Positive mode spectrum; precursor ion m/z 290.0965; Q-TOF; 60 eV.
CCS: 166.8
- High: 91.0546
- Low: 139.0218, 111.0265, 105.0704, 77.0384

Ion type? [M+H]+. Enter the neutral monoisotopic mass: 289.0885. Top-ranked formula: C14H15N3O2S. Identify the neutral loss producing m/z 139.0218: C7H9N3O. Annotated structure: c1ccc(S(=O)(=O)CCCn2ccnc2C#N)cc1C.
